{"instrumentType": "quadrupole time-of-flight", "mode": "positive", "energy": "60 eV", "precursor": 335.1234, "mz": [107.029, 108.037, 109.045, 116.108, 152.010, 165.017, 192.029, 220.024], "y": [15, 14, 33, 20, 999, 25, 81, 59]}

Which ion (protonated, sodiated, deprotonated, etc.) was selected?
[M+H]+
What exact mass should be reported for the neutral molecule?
334.1151
Deduce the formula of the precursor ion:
C17H20FN2O2S+
Hallmark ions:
109.045 = fluorobenzyl
Anyone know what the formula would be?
C17H19FN2O2S
Equivalents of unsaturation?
9
Structural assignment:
c1(-c2csc(CC(=O)N3CCOC(C)(C)C3)n2)ccc(F)cc1
